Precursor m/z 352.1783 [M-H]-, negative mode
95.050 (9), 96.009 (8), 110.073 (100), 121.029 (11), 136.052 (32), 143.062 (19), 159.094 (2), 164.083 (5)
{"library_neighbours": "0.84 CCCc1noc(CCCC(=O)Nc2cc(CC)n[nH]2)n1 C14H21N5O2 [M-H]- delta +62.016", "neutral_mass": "353.1852", "candidate_formulas": "C16H32FNO2S2 (-0.8 ppm), C19H23N5O2 (+1.1 ppm), C13H29Cl2N7 (-1.6 ppm), C14H21F2N9 (-9.1 ppm); 34 CHNOPSFCl formulas within 10 ppm", "formula": "C19H23N5O2", "precursor_ion": "C19H22N5O2-", "smiles": "CCc1cc(NC(=O)CCc2nc(-c3ccc(C(C)C)cc3)no2)[nH]n1", "instrument": "Bruker timsTOF Pro 2", "collision_energy": "60 eV", "ccs": "205.4"}
